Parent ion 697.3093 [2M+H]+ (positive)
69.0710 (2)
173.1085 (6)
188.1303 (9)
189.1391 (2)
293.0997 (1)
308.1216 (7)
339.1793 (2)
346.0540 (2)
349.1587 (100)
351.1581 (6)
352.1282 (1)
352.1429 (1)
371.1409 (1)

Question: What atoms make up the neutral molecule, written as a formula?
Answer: C18H24N2O3S
Question: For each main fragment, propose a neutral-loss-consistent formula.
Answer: 173.1085 C11H13N2+
Question: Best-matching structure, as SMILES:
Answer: Cc1cccc2c1N(C1CC1)CCN2C(=O)C1CCCCS1(=O)=O
Question: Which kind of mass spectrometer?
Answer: Bruker timsTOF Pro 2
Question: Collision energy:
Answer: 20/40/60 eV combined
Question: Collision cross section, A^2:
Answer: 254.6
